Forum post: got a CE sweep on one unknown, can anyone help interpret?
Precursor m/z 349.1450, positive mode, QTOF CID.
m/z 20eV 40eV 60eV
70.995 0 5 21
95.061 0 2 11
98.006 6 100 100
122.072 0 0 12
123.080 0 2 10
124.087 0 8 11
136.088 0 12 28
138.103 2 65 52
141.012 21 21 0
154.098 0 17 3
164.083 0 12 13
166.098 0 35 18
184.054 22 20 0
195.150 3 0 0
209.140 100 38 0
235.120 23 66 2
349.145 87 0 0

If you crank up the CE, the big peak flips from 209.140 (C10H17N4O+) to 98.006 (C4H4NS+).
adduct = [M+H]+
fragments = 235.120 C11H15N4O2+; 209.140 C10H17N4O+; 184.054 C7H10N3OS+; 166.098 C8H12N3O+; 164.083 C8H10N3O+; 154.098 C7H12N3O+; 141.012 C5H5N2OS+; 138.103 C7H12N3+
formula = C15H20N6O2S
smiles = CN(C)c1nccc(C2CN(C(=O)NCc3cscn3)CCO2)n1
